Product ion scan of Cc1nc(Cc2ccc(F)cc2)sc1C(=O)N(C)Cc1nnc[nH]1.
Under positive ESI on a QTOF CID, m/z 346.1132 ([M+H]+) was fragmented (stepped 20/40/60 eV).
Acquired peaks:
DOMINANT (>30%): 234.039 [C12H9FNOS+] 109.045 [C7H6F+]
INTERMEDIATE (5-30%): 346.114 [C16H17FN5OS+] 206.044 [C11H9FNS+] 162.072 82.041
MINOR (<5%): 208.059 [C11H11FNS+] 165.017 139.062 [C5H7N4O+] 121.046 112.022 [C5H6NS+]
